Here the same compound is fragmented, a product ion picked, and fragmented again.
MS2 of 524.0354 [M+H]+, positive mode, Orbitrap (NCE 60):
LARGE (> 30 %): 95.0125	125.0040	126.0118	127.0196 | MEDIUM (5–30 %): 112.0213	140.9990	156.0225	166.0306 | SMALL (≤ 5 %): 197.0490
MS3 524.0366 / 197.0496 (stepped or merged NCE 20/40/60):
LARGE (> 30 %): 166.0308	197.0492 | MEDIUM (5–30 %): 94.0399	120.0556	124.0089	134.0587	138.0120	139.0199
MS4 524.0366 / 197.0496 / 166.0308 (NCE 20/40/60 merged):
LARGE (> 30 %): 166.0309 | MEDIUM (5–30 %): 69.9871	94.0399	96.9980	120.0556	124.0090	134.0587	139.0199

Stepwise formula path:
C19H18N5O7S3+, minus C12H9NO6S2 gives C7H9N4OS+, minus CH3O gives C6H6N4S+
1. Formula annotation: C19H17N5O7S3
2. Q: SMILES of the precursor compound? CON=C(C(=O)NC1C(=O)N2C(C(=O)O)=C(CSC(=O)c3ccco3)CSC12)c1csc(N)n1
3. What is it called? Ceftiofur
